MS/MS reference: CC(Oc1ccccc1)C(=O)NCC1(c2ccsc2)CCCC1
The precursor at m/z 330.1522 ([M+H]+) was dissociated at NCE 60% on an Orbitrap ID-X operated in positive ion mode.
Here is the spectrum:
81.0695/14% = C6H9+
91.0539/5% = C7H7+
93.0696/20% = C7H9+
95.0488/12% = C6H7O+
97.0103/100% = C5H5S+
108.0440/15%
121.0645/59% = C8H9O+
